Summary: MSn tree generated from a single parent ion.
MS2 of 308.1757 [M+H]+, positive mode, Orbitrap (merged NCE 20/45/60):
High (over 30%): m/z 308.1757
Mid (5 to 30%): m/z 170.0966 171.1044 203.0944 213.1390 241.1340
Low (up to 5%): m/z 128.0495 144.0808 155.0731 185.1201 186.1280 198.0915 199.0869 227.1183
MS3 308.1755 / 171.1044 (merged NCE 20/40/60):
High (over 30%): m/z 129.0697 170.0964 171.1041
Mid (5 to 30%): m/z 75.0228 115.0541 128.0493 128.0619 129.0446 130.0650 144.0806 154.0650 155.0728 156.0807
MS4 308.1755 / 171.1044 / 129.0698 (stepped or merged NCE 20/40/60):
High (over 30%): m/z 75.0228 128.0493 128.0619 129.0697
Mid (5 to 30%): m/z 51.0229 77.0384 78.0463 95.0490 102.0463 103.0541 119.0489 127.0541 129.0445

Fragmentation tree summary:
C19H22N3O+, minus C7H9N2O gives C12H13N+, minus C2H4N gives C10H9+
- Predicted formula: C19H21N3O
- Proposed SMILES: CC(C)c1cc(C(=O)NCCn2cccc2)c2ccccc2n1
